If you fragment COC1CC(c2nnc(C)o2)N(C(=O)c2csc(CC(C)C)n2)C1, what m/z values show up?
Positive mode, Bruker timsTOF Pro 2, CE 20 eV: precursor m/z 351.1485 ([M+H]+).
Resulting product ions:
Tall, over 30%: 168.0482 [C8H10NOS+],267.1165 [C13H19N2O2S+],351.1490 [C16H23N4O3S+]. Medium, 5 to 30%: 269.1136. Short, up to 5%: 170.0456,235.0898 [C12H15N2OS+],252.0804.
CCS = 181.4
